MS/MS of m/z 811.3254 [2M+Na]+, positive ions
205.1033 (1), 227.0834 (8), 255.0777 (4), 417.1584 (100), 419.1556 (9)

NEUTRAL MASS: 394.1675
FORMULA: C18H26N4O4S
PRECURSOR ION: C36H52N8NaO8S2+
RDBE: 8
NAME: N-[(1-{[3-(2-ethoxyphenyl)-1,2,4-oxadiazol-5-yl]methyl}piperidin-2-yl)methyl]methanesulfonamide
SMILES: CCOc1ccccc1-c1noc(CN2CCCCC2CNS(C)(=O)=O)n1
INSTRUMENT: Bruker timsTOF Pro 2
COLLISION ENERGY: 20/40/60 eV combined
CCS: 264.3
